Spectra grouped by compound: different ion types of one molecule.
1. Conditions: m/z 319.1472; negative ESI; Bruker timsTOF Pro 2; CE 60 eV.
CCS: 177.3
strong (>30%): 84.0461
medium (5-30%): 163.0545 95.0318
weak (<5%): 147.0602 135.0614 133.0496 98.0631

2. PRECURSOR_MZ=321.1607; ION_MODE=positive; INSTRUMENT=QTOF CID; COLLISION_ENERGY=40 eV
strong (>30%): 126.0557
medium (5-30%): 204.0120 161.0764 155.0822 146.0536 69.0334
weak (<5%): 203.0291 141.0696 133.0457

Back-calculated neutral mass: 320.1545 from 319.1472 as [M-H]-; 320.1534 from 321.1607 as [M+H]+.
FORMULA: C17H21FN2O3
FRAGMENTS: from the [M-H]- precursor, 147.0602 C10H8F-; 135.0614 C9H8F-; 98.0631 C5H8NO-; 95.0318 C6H4F-; 84.0461 C4H6NO-
NAME: N1-{[(2R,3S)-2-(4-fluorophenyl)oxolan-3-yl]methyl}-N'1-methylcyclopropane-1,1-dicarboxamide
SMILES: CNC(=O)C1(C(=O)NCC2CCOC2c2ccc(F)cc2)CC1
